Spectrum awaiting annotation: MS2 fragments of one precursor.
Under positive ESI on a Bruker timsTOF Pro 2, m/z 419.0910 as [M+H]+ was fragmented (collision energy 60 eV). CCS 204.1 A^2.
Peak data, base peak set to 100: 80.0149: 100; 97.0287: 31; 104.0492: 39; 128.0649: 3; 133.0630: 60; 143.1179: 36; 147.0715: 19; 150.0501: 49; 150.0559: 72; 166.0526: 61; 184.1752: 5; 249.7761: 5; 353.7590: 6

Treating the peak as [M+H]+ leaves a neutral of 419.0910 - 1.0073 = 418.0837 Da.
Elemental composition C19H18N2O7S (+0.6 ppm, RDBE 12), picked from 273 formulas within 10 ppm.
Going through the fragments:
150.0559 C8H8NO2+, loss of C11H11NO5S
104.0492 C7H6N+, loss of C12H13NO7S
97.0287 C5H5O2+, loss of C14H14N2O5S
Verdict: O=C(O)C1CC(=O)N(c2ccc(S(=O)(=O)Nc3ccc4c(c3)OCCO4)cc2)C1 (formula C19H18N2O7S).
Note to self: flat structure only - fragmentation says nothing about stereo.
